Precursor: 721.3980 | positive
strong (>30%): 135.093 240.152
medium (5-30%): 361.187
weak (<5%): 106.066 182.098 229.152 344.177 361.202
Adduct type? [2M+H]+. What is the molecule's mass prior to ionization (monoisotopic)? 360.1950. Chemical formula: C22H24N4O. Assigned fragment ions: 240.152 C15H18N3+; 182.098 C13H12N+; 135.093 C8H11N2+; 106.066 C7H8N+. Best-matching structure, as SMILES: c1ccccc1NC(=O)C(NCc1cc2n(n1)CCCC2)c1ccccc1. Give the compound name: N,2-diphenyl-2-[({4H,5H,6H,7H-pyrazolo[1,5-a]pyridin-2-yl}methyl)amino]acetamide. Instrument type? Bruker timsTOF Pro 2. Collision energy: 60 eV. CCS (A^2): 269.7.
